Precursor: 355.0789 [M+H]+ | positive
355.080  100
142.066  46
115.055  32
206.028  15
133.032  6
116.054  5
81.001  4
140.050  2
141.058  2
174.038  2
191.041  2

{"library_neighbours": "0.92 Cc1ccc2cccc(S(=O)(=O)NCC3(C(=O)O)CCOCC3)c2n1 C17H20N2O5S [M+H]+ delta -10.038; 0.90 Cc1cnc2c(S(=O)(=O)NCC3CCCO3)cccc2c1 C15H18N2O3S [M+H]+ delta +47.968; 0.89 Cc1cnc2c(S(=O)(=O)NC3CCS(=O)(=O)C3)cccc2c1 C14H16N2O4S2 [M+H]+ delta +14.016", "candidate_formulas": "C15H18N2O4S2 (+2.3 ppm), C11H19Cl2F3N2O3 (-2.4 ppm), C7H15Cl2F3N8O (+5.2 ppm), C16H15FO8 (-9.8 ppm); 138 CHNOPSFCl formulas within 10 ppm", "formula": "C15H18N2O4S2", "fragments": "206.028 C10H8NO2S+, 142.066 C10H8N+, 133.032 C5H9O2S+, 81.001 CH5O2S+", "smiles": "Cc1cnc2c(S(=O)(=O)NCC3(S(C)(=O)=O)CC3)cccc2c1", "instrument": "Bruker timsTOF Pro 2", "collision_energy": "stepped 20/40/60 eV", "ccs": "173.3"}
